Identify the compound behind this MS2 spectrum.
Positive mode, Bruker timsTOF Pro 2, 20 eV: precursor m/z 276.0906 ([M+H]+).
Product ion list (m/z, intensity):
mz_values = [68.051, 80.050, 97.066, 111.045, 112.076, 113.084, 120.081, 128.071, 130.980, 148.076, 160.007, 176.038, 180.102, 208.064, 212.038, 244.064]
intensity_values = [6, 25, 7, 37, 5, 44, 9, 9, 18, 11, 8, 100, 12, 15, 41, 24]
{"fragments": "212.038 C9H10NO3S+; 176.038 C6H10NO3S+; 113.084 C6H11NO+; 111.045 C6H7O2+; 80.050 C5H6N+", "formula": "C11H17NO5S", "groups": "methoxy; sulfonamide; pyrrolidine; furan", "name": "(2S,4R)-1-(furan-2-sulfonyl)-4-methoxy-2-(methoxymethyl)pyrrolidine", "smiles": "S(=O)(=O)(c1ccco1)N1CC(OC)CC1COC"}
